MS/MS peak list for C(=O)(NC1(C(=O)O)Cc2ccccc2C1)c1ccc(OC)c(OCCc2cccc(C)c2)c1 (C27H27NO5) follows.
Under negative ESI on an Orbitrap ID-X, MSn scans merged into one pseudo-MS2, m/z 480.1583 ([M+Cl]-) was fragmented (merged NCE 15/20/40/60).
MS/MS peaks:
Big peaks (30-100%) | 444.1800 [C27H26NO5-]
Mid-size peaks (5-30%) | 41.9983 [CNO-]; 108.0214; 115.0551 [C9H7-]; 151.0272; 166.0507 [C8H8NO3-]; 267.0891 [C16H13NO3-]; 269.1173 [C17H17O3-]
